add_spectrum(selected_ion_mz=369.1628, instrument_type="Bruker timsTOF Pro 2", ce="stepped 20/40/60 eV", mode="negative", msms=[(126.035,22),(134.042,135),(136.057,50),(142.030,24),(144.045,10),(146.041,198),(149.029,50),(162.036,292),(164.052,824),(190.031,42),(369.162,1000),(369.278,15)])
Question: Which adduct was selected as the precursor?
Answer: [M-H]-
Question: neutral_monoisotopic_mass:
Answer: 370.1693
Question: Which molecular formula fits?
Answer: C21H23FN2O3
Question: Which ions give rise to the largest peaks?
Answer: 164.052 C9H7FNO-; 162.036 C9H5FNO-; 146.041 C9H5FN-; 136.057 C8H7FN-; 134.042 C8H5FN-
Question: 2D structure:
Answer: CC(C)OCc1cccc(CNC(=O)C2CC(=O)Nc3cc(F)ccc32)c1
Question: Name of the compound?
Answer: 7-fluoro-2-oxo-N-({3-[(propan-2-yloxy)methyl]phenyl}methyl)-1,2,3,4-tetrahydroquinoline-4-carboxamide
